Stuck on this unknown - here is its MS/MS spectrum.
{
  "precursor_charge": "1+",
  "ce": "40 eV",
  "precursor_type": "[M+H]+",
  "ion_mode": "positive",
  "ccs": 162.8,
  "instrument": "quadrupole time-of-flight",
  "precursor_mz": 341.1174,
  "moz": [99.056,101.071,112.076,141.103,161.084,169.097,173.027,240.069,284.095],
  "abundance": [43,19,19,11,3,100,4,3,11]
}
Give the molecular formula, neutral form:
C15H20N2O5S
Output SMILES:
CS(=O)(=O)c1ccc(OCCCC(=O)N2CCNC(=O)C2)cc1
